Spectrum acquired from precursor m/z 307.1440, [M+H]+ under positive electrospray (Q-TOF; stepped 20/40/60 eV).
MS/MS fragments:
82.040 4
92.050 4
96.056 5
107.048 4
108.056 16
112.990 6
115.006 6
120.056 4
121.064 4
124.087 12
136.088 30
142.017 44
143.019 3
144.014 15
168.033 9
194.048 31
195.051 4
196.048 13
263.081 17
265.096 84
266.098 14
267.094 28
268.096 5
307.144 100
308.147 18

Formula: C14H19ClN6
Smiles: CC(C)n1cnnc1C1CCN(c2ncc(Cl)cn2)CC1
